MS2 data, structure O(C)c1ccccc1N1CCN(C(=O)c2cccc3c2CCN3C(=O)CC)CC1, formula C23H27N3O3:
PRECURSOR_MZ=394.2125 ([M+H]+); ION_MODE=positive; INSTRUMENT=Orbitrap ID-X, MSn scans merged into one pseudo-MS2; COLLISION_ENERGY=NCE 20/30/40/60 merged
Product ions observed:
strong (>30%): 118.0649 202.0862 91.0541 394.2119
medium (5-30%): 117.0572 65.0385 57.0334
weak (<5%): 89.0384
